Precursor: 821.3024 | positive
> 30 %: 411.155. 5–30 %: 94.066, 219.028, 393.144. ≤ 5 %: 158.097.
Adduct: [2M+H]+
Formula: C23H23FN2O2S
Fragments: 219.028 C12H8FOS+, 94.066 C6H8N+
Smiles: Cc1cc(C(=O)N2CCC(O)(Cc3ccncc3)CC2)sc1-c1ccc(F)cc1
Instrument: Bruker timsTOF Pro 2
Collision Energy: 20/40/60 eV combined
Ccs: 279.7
